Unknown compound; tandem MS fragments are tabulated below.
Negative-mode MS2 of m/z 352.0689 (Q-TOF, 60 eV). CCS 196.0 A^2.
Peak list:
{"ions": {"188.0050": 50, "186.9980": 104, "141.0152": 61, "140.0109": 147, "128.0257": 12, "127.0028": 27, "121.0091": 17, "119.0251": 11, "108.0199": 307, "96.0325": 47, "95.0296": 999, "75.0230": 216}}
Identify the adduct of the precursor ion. [M-H]-
Precursor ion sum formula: C17H11FN5OS-
Key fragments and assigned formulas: 140.0109 C7H5FS-, 108.0199 C4H2N3O-, 95.0296 C6H4F-, 75.0230 C6H3-
Note: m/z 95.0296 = C6H4F-
Empirical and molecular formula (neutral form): C17H12FN5OS
How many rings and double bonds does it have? 14
Contained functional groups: amide; nitrile; thioether; benzene ring; pyridine; pyrazole; aryl fluoride
Candidate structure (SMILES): N#Cc1cccnc1-n1cc(NC(=O)c2c(F)cccc2SC)cn1
